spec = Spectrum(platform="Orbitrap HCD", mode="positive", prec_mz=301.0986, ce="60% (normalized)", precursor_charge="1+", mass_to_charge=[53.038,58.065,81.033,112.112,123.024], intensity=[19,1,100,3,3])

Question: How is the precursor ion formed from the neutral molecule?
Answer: [M+H]+
Question: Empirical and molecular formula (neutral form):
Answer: C16H13FN2O3
Question: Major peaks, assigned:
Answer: 81.033 C5H5O+, 53.038 C4H5+
Question: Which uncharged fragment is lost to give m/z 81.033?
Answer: C11H9FN2O2
Question: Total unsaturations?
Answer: 11
Question: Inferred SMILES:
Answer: c1cc(-c2cc(CC(=O)NCc3ccco3)no2)ccc1F
